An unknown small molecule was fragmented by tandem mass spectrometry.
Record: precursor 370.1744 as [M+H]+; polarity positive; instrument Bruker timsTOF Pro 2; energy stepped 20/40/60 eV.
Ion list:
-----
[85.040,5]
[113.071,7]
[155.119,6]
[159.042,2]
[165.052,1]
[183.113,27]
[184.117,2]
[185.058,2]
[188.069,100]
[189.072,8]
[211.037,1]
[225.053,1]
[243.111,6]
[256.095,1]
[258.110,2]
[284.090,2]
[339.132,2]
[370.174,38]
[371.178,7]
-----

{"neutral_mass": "369.1664", "precursor_ion": "C18H23F3N3O2+", "fragments": "243.111 C12H14F3N2+; 188.069 C9H9F3N+; 183.113 C9H15N2O2+; 155.119 C8H15N2O+; 113.071 C5H9N2O+", "formula": "C18H22F3N3O2", "rdbe": "8", "groups": "amide, lactam, primary amine, benzene ring, pyrrolidine, trifluoromethyl", "smiles": "CN1C(=O)CCC(C(=O)N2CCC(N)C2)C1c1ccc(C(F)(F)F)cc1"}
